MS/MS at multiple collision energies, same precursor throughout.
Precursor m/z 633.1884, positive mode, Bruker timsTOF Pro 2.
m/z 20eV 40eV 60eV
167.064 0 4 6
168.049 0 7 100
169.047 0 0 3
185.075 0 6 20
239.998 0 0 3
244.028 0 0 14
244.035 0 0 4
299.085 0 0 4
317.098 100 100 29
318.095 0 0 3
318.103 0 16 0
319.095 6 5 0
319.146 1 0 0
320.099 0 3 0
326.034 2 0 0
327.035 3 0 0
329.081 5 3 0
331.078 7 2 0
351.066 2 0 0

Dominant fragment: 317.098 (C13H21N2O3S2+) at low energy, 168.049 (C8H10NOS+) at high energy.
Adduct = [2M+H]+
Fragments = 317.098 C13H21N2O3S2+; 185.075 C8H13N2OS+; 168.049 C8H10NOS+
Formula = C13H20N2O3S2
Smiles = C1C(C)(NC(=O)c2csc(CC(C)C)n2)CCS1(=O)=O
